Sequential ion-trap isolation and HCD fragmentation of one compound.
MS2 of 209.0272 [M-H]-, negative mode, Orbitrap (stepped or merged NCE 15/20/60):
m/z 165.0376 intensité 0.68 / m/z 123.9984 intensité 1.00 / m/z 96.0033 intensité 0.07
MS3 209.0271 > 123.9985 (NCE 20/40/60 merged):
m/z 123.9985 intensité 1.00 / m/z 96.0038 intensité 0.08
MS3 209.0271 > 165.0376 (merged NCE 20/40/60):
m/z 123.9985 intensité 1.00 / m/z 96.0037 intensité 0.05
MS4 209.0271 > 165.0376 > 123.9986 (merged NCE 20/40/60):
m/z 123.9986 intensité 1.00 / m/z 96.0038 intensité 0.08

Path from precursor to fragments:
C10H9O3S- -(C4H5O2)-> C6H4OS-
C10H9O3S- -(CO2)-> C9H9OS- -(C3H5)-> C6H4OS-
FORMULA	C10H10O3S
SMILES	O=C(O)CC1CSc2ccccc2O1
